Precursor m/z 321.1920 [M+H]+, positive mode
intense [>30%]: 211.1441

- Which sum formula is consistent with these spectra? C16H24N4O3
- What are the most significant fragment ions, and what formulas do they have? 211.1441 C11H19N2O2+
- Report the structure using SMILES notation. Cc1cnc(OCC2CCCN(C(=O)N3CCOCC3)C2)nc1
- MS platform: Orbitrap ID-X
- Collision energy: NCE 15
